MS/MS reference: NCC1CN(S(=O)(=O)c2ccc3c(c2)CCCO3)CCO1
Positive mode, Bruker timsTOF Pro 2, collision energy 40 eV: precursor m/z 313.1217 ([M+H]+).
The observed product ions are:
79.055  7 "C6H7+"
103.055  6 "C8H7+"
105.034  6 "C7H5O+"
105.070  36 "C8H9+"
133.066  100 "C9H9O+"
149.061  43
161.072  28
197.027  63 "C9H9O3S+"
Ion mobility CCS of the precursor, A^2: 173.7
